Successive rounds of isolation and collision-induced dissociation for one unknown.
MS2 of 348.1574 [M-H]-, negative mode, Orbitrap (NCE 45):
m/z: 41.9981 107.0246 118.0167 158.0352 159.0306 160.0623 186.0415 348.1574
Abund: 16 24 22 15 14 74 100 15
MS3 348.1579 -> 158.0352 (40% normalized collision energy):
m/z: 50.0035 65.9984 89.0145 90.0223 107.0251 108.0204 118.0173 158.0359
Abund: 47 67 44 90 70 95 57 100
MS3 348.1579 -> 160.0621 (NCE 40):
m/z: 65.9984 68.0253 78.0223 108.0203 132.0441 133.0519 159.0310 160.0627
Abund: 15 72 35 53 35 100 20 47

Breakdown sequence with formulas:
C18H18N7O- -(C11H12N2O)-> C7H6N5-
- Molecular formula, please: C18H19N7O
- What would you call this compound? 4-(pyridin-3-yl)-N-[6-(2H-1,2,3-triazol-2-yl)pyridin-3-yl]piperidine-1-carboxamide
- Structure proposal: c1(NC(=O)N2CCC(c3cccnc3)CC2)ccc(-n2nccn2)nc1
